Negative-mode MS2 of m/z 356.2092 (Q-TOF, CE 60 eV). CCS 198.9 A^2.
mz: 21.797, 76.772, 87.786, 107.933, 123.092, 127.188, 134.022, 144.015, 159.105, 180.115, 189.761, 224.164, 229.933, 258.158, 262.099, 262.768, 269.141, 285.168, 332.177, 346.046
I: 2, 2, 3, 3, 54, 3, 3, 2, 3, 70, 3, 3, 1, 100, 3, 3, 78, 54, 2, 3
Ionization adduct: [M-H]-
Candidate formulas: C19H27N5O2 (0.0 ppm), C10H29FN9O2P (-0.3 ppm), C14H28ClN9 (+2.4 ppm), C14H30F3N5S (-2.6 ppm), C13H33Cl2N7 (-2.7 ppm); 28 CHNOPSFCl formulas within 10 ppm
Formula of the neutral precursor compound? C19H27N5O2
Write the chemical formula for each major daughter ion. 180.115 C9H14N3O-; 123.092 C7H11N2-
Calc. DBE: 9
Structural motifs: amide; pyrrolidine; imidazole
Tentative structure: CCc1nnc(C23CCCC2CN(C(=O)c2[nH]cnc2C(C)(C)C)C3)o1
